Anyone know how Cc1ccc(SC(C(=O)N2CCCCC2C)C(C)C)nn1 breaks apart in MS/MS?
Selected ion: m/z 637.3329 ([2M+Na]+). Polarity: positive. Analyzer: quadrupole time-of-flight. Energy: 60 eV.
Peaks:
medium, 5-30%: m/z 231.057 [C10H12N2NaOS+] 204.137 [C11H19NNaO+] 149.016 [C7H5N2S+]
strong, 30-100%: m/z 330.161 [C16H25N3NaOS+]
